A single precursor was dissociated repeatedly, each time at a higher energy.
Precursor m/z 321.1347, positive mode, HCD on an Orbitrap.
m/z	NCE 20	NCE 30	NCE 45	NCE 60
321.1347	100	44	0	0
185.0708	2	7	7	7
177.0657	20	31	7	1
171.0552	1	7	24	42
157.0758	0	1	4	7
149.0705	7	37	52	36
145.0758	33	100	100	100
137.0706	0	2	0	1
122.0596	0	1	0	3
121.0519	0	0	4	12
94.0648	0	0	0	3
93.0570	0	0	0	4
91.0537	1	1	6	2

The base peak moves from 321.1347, C18H17N4O2+, at the lowest energy to 145.0758, C9H9N2+, at the highest.
Question: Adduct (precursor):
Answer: [M+H]+
Question: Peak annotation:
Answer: 177.0657 C9H9N2O2+, 171.0552 C10H7N2O+, 149.0705 C8H9N2O+, 145.0758 C9H9N2+
Question: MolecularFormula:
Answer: C18H16N4O2
Question: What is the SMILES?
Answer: O=C(Cn1nc(C2CC2)ccc1=O)Nc1cccc2ncccc12
